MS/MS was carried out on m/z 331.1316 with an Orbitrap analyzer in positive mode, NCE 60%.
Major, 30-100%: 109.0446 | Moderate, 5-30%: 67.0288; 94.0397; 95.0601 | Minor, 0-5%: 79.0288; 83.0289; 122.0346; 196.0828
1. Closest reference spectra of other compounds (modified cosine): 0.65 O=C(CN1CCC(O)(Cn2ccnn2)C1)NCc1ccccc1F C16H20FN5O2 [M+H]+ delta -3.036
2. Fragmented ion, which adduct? [M+H]+
3. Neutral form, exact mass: 330.1241
4. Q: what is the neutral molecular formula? C15H15FN6O2
5. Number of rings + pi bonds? 11
6. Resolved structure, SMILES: c1cc(CNC(=O)Cn2cnc3c(nnn3CC)c2=O)ccc1F
